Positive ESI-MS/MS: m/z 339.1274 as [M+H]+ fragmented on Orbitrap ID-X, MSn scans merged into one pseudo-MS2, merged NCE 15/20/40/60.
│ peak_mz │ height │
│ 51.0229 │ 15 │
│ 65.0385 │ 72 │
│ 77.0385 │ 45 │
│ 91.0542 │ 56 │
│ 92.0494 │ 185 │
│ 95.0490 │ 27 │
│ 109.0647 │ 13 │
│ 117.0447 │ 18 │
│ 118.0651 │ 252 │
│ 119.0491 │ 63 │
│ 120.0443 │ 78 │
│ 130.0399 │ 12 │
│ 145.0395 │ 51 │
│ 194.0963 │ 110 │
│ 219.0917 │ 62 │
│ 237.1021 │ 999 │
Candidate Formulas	C18H18N4OS (0.0 ppm), C15H25ClFO3P (-3.7 ppm), C11H21F3O8 (+3.8 ppm), C16H23N2O2PS (-4.9 ppm); 36 CHNOPSFCl formulas within 5 ppm
Formula	C18H18N4OS
Smiles	c1cc(C)ccc1-c1nc2ccccc2c(=O)n1NC(=S)NCC
Name	N-ethyl-N'-(2-(4-methylphenyl)-4-oxo-3(4H)-quinazolinyl)thiourea
